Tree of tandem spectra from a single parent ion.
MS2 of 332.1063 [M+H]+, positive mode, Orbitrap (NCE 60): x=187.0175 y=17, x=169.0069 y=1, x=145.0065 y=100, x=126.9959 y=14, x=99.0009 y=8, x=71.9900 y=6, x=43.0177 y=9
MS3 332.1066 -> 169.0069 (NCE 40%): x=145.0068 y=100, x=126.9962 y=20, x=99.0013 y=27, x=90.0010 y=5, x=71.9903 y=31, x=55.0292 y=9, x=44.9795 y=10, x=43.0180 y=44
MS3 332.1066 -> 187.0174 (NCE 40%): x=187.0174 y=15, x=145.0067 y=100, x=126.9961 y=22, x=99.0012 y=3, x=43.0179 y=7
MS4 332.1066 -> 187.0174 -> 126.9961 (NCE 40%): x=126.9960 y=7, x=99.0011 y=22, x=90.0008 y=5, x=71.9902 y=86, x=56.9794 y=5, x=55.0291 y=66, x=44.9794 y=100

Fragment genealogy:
C16H18N3O3S+ -(C10H13NO)-> C6H5N2O2S+
Q: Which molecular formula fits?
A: C16H17N3O3S
Q: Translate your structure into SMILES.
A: COc1cccc2c1N(C(=O)c1csc(NC(C)=O)n1)CCC2
